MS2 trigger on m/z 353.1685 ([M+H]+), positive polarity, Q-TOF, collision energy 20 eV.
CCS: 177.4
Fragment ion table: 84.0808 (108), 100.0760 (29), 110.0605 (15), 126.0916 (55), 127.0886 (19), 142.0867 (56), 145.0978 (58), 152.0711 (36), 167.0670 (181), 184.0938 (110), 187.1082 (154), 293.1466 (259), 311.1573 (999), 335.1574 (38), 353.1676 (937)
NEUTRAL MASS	352.1598
PRECURSOR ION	C18H23F2N2O3+
FRAGMENTS	311.1573 C16H21F2N2O2+, 293.1466 C16H19F2N2O+, 187.1082 C8H15N2O3+, 184.0938 C10H12F2N+, 167.0670 C10H9F2+
NEUTRAL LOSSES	C2H2O (ketene) to 311.1573
DIAGNOSTIC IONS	84.0808 = tetrahydropyridinium (piperidine type)
FORMULA	C18H22F2N2O3
RDBE	8
GROUPS	amide, alcohol, benzene ring, piperidine, aryl fluoride
SMILES	CC(=O)N1CCCC(O)(C(=O)NCC2(c3ccc(F)cc3F)CC2)C1
